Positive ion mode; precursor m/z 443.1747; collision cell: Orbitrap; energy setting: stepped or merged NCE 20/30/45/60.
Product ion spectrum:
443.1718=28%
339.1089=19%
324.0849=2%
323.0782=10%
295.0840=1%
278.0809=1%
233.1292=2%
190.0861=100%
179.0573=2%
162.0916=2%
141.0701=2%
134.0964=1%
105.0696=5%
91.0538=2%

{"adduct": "[M+H]+", "formula": "C22H26N4O4S", "fragments": "190.0861 C11H12NO2+", "smiles": "O=C(NCCN1c2ccccc2N(C2CC2)S1(=O)=O)c1ccc(N2CCOCC2)cc1"}
